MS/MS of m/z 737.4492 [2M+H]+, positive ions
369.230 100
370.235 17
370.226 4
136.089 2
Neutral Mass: 368.2212
Formula: C21H28N4O2
Smiles: COc1ccccc1CC1CCN(C(=O)C2NCCc3c2cnn3C)CC1
Instrument: Bruker timsTOF Pro 2
Collision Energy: 20 eV
Ccs: 276.4
